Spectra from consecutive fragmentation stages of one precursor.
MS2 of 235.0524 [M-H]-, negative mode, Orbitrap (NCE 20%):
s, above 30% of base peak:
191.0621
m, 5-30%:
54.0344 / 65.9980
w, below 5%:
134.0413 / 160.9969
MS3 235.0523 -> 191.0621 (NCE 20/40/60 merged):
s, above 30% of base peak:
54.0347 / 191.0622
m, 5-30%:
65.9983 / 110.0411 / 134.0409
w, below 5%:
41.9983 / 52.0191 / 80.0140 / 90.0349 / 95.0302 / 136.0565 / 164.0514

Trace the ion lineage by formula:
C11H8FN2O3- -(CO2)-> C10H8FN2O-
{"formula": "C11H9FN2O3", "smiles": "O=C(O)Cc1cc(=O)n(-c2ccc(F)cc2)[nH]1"}
